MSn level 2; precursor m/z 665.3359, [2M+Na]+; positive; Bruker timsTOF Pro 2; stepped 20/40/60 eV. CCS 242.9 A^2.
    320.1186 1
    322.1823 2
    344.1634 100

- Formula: C18H24FNO3
- Formula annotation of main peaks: 344.1634 C18H24FNNaO3+
